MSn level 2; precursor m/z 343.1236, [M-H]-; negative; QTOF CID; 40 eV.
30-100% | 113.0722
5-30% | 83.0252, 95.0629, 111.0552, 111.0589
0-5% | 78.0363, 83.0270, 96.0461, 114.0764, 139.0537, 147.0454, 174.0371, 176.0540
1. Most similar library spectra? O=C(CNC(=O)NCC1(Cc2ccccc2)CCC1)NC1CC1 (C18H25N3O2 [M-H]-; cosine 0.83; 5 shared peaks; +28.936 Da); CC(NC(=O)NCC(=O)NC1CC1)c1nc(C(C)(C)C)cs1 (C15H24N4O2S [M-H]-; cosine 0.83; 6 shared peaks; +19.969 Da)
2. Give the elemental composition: C17H20N4O2S
3. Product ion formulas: 113.0722 C5H9N2O-; 111.0552 C5H7N2O-; 95.0629 C5H7N2-; 83.0252 C3H3N2O-; 78.0363 C5H4N-
4. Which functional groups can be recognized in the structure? amide; urea; benzene ring; thiazole
5. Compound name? N-cyclopropyl-2-({[(4-methyl-2-phenyl-1,3-thiazol-5-yl)methyl]carbamoyl}amino)acetamide
6. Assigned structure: Cc1nc(-c2ccccc2)sc1CNC(=O)NCC(=O)NC1CC1
